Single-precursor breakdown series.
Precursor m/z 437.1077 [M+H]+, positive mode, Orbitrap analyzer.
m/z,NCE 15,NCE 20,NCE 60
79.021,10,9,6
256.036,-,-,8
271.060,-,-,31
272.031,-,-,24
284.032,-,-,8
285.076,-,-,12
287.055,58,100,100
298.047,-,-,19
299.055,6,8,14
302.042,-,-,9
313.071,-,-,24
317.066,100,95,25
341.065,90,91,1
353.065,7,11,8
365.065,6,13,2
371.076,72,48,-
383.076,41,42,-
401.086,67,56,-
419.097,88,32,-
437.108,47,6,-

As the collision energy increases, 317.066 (C16H13O7+) gives way to 287.055 (C15H11O6+) as the dominant ion.
1. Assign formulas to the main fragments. 419.097 C20H19O10+; 401.086 C20H17O9+; 383.076 C20H15O8+; 371.076 C19H15O8+; 365.065 C20H13O7+; 353.065 C19H13O7+; 341.065 C18H13O7+; 317.066 C16H13O7+
2. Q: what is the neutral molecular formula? C20H20O11
3. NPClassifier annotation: Shikimates and Phenylpropanoids > Xanthones > Plant xanthones
4. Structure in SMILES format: O(C)c1cc2c(=O)c3c(O)c(C4OC(CO)C(O)C(O)C4O)c(O)cc3oc2cc1O
5. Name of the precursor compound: 7-O-Methylmangiferin
6. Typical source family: Polygalaceae
